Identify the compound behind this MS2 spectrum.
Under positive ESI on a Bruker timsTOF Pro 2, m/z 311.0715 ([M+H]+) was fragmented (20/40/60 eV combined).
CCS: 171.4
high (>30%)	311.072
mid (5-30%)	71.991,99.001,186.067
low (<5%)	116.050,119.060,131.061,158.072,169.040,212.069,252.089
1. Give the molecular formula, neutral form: C14H10N6OS
2. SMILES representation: c1ccc(-n2ncc3c(=O)n(Cc4cnsn4)cnc32)cc1
